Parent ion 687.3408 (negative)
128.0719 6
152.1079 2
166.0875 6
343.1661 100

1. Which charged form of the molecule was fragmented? [2M-H]-
2. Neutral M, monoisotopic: 344.1736
3. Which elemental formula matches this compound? C19H24N2O4
4. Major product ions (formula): 343.1661 C19H23N2O4-; 166.0875 C9H12NO2-; 128.0719 C6H10NO2-
5. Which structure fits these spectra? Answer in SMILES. N1(c2cccc(C)c2C)CC(C(=O)N2CCC(C(=O)O)CC2)CC1=O
6. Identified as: 1-[1-(2,3-dimethylphenyl)-5-oxopyrrolidine-3-carbonyl]piperidine-4-carboxylic acid
7. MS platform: Bruker timsTOF Pro 2
8. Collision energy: stepped 20/40/60 eV
9. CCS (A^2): 266.6
